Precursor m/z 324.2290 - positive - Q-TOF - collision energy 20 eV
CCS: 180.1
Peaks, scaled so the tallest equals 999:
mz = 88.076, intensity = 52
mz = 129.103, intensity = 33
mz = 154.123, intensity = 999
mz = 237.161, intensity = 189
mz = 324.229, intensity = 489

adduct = [M+H]+
candidate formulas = C17H29N3O3 (+2.6 ppm), C12H27F2N7O (-8.6 ppm), C22H29NO (-9.9 ppm); 15 CHNOPSFCl formulas within 10 ppm
formula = C17H29N3O3
groups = amide, lactam, tertiary amine, piperazine, morpholine
smiles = CC1CN(C(=O)CC2(N3CCOCC3)CCCC2)CC(=O)N1C
name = 1,6-dimethyl-4-{2-[1-(morpholin-4-yl)cyclopentyl]acetyl}piperazin-2-one
